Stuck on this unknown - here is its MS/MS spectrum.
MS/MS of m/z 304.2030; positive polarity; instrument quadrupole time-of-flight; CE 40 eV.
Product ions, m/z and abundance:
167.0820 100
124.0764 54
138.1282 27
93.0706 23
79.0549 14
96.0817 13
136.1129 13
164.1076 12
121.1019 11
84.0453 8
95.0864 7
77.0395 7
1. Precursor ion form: [M+H]+
2. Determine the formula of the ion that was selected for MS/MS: C17H26N3O2+
3. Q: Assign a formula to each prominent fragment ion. 167.0820 C8H11N2O2+; 164.1076 C10H14NO+; 138.1282 C9H16N+; 136.1129 C9H14N+; 124.0764 C7H10NO+; 96.0817 C6H10N+; 93.0706 C7H9+; 79.0549 C6H7+
4. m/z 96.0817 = C6H10N+
5. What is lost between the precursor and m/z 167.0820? C9H15N
6. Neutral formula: C17H25N3O2
7. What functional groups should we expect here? urea, piperidine, pyrrolidine
8. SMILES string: Cc1nc(CCNC(=O)N2C3CCC2CC2(CC2)C3)c(C)o1
